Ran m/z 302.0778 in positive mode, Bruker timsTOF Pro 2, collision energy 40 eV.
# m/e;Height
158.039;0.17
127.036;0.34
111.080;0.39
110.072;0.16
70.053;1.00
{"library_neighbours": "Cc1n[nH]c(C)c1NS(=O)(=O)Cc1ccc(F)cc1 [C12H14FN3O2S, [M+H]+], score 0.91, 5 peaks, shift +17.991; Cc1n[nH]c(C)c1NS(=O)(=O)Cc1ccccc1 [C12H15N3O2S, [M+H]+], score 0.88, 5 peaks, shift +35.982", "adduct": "[M+H]+", "formula": "C12H13F2N3O2S", "fragments": "158.039 C5H8N3OS+, 127.036 C7H5F2+", "smiles": "Cc1n[nH]c(C)c1NS(=O)(=O)Cc1c(F)cccc1F"}
